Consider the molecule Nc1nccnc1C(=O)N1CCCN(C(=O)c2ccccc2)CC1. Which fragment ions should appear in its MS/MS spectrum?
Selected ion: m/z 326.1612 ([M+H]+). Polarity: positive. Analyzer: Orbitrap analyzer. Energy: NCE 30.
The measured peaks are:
mass          Abundance (%) Annotation
101.107       35.2          C5H13N2+
105.033       100.0         C7H5O+
226.061       11.3
326.161       5.7           C17H20N5O2+
